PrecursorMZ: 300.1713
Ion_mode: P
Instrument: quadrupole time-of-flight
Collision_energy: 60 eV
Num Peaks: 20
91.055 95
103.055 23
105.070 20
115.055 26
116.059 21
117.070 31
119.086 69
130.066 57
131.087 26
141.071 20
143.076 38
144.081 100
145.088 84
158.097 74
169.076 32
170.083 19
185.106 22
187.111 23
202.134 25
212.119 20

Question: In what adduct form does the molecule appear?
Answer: [M+H]+
Question: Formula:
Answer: C17H21N3O2
Question: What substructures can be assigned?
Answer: amide, benzene ring, pyrazole
Question: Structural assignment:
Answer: c1(C)cc(C)c(-c2cc(NC(=O)C3CCOC3)n[nH]2)cc1C
